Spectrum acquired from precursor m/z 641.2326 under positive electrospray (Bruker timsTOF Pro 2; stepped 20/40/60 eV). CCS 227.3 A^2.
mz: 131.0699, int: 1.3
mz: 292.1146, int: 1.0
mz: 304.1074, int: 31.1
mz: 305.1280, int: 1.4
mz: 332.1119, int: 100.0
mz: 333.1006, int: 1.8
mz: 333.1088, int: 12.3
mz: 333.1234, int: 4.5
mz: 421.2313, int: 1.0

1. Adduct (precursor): [2M+Na]+
2. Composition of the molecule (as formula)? C16H15N5O2
3. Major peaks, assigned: 332.1119 C16H15N5NaO2+
4. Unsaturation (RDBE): 12
